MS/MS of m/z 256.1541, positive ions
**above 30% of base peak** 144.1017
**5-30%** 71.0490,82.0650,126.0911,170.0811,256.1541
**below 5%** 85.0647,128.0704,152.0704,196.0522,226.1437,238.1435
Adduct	[M+H]+
Candidate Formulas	C13H21NO4 (-0.9 ppm), C8H22ClN5O2 (+2.4 ppm), C14H22FNS (+4.4 ppm); 5 CHNOPSFCl formulas within 5 ppm
Formula	C13H21NO4
Precursor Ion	C13H22NO4+
Fragments	170.0811 C8H12NO3+, 144.1017 C7H14NO2+, 126.0911 C7H12NO+, 82.0650 C5H8N+, 71.0490 C4H7O+
Groups	carboxylic acid; amide; piperidine
Smiles	O=C(O)CC1CCN(C(=O)CC2CCCO2)CC1
Instrument	Orbitrap ID-X
Collision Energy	NCE 30
